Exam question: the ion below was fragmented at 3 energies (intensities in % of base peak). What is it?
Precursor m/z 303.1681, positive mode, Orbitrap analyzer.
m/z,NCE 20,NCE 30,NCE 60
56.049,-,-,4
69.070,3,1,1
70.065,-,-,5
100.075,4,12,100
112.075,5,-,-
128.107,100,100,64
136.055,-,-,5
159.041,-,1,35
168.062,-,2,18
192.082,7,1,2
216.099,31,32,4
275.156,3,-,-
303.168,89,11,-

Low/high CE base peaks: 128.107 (C7H14NO+) / 100.075 (C5H10NO+).
ADDUCT: [M+H]+
FRAGMENTS: 216.099 C11H13F3N+, 168.062 C9H8F2N+, 159.041 C8H6F3+, 128.107 C7H14NO+, 100.075 C5H10NO+
FORMULA: C15H21F3N2O
SMILES: N(CCCN1CCOCC1)Cc1ccccc1C(F)(F)F
